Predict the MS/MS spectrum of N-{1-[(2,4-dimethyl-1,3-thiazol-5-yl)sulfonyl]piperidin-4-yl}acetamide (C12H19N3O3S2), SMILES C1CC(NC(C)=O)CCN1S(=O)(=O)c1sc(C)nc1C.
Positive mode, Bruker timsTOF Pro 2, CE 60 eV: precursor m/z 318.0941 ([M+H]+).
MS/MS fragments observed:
70.9963|100, 72.0040|12, 73.0118|4, 82.0663|25, 84.0820|22, 112.0224|57, 113.0300|75, 114.0381|22, 154.0686|5, 163.0541|12, 175.9840|83, 205.0105|4.
